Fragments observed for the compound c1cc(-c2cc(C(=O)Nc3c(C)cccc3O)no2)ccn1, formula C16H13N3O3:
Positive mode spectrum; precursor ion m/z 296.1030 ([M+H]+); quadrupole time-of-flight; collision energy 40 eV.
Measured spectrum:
[78.035,2] [C5H4N+],
[79.043,20] [C5H5N+],
[92.050,7] [C6H6N+],
[94.066,5] [C6H8N+],
[104.050,4] [C7H6N+],
[105.047,2],
[106.030,4] [C6H4NO+],
[119.061,38] [C7H7N2+],
[120.045,10] [C7H6NO+],
[122.061,5] [C7H8NO+],
[132.045,3] [C8H6NO+],
[147.056,100] [C8H7N2O+],
[160.040,3],
[161.072,4] [C9H9N2O+]
